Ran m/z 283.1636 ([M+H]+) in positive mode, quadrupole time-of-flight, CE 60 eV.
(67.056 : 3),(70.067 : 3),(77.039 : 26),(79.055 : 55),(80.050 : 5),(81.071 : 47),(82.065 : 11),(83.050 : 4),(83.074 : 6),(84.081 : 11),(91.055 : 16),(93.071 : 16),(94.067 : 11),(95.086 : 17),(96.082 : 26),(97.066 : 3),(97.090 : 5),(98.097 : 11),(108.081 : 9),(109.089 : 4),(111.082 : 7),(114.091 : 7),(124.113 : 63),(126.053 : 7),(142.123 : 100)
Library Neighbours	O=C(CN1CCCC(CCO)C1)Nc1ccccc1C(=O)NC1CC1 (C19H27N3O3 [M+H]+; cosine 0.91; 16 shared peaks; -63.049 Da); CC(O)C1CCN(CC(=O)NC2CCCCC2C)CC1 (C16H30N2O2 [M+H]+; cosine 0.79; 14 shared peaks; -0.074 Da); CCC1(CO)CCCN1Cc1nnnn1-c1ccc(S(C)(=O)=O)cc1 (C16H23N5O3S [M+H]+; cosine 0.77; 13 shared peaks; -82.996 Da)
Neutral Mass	282.1555
Formula	C12H21F3N2O2
Diagnostic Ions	84.081 = tetrahydropyridinium (piperidine type)
Smiles	CN(CC(F)(F)F)C(=O)CN1CCCC(CCO)C1
